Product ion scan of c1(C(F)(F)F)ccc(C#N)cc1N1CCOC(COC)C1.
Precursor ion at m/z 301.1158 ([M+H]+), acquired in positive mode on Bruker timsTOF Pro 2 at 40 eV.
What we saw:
152.0311 Th, 309
153.0425 Th, 94
155.0608 Th, 63
159.0362 Th, 136
170.0218 Th, 123
173.0518 Th, 79
177.0265 Th, 59
179.0420 Th, 1000
185.0514 Th, 78
193.0578 Th, 338
197.0328 Th, 541
199.0484 Th, 264
205.0578 Th, 349
211.0637 Th, 94
213.0642 Th, 179
225.0642 Th, 96
227.0799 Th, 121
243.0745 Th, 56
